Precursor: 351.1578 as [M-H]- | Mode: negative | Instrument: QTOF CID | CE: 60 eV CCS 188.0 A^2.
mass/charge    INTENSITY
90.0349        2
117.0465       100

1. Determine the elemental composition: C18H20N6O2
2. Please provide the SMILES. n1(C)ccnc1C1C(NC(=O)c2n[nH]c3ccccc23)CCC(=O)N1C
3. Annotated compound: N-[(2R,3R)-1-methyl-2-(1-methyl-1H-imidazol-2-yl)-6-oxopiperidin-3-yl]-1H-indazole-3-carboxamide
